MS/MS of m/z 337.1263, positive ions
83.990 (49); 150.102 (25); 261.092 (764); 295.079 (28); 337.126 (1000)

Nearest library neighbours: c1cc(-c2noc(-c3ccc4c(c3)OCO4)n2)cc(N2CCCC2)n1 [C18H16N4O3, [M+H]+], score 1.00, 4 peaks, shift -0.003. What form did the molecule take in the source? [M+H]+. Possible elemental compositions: C14H20N6S2 (-0.2 ppm), C16H23F3S2 (-0.9 ppm), C10H23ClF2N4O2S (-2.4 ppm), C13H24F4OS2 (-4.3 ppm), C9H20F3N4O4P (+4.8 ppm); 35 CHNOPSFCl formulas within 5 ppm. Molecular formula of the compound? C14H20N6S2. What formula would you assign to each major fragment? 261.092 C11H13N6S+. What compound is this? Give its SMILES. CC(C)Cc1cc(-c2nn3c(CSC(C)C)nnc3s2)n[nH]1. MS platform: Orbitrap ID-X. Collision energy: NCE 20.
